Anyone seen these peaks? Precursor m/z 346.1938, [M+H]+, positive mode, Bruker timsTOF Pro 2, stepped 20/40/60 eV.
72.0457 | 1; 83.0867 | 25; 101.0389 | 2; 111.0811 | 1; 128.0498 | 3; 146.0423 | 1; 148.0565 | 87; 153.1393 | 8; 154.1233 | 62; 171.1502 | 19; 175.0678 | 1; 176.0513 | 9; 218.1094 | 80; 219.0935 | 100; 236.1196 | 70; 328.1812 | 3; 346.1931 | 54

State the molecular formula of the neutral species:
C19H24FN3O2
Give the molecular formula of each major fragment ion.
236.1196 C12H15FN3O+, 219.0935 C12H12FN2O+, 218.1094 C12H13FN3+, 154.1233 C9H16NO+, 148.0565 C9H7FN+
Structure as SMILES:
O=C(Cc1c[nH]c2cc(F)ccc12)NCCNC(=O)C1CCCCC1
